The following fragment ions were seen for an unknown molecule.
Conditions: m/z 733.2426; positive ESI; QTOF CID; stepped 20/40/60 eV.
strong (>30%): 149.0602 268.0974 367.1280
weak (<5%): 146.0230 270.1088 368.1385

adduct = [2M+H]+
formula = C18H17F3N2O3
smiles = COCc1ccc(C(=O)Nc2ccccc2C(=O)NCC(F)(F)F)cc1
